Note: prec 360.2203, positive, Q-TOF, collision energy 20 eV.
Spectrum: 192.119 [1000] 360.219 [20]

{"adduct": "[M+H]+", "formula": "C19H26FN5O", "smiles": "c1c(F)cccc1CC1CCCN1Cc1nnnn1CC1CCOCC1"}
